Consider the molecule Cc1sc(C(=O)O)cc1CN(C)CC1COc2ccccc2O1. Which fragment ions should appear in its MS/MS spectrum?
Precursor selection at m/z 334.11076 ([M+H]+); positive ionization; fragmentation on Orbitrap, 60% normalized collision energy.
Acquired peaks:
mz,intensity,formula
44.97917,4,
65.03831,3,C5H5+
67.05395,11,C5H7+
77.03828,3,C6H5+
78.04610,4,C6H6+
85.01035,2,C4H5S+
95.04888,9,C6H7O+
99.02602,2,C5H7S+
109.01042,7,C6H5S+
111.02606,10,C6H7S+
127.02102,22,C6H7OS+
137.00546,10,C7H5OS+
155.01601,100,C7H7O2S+
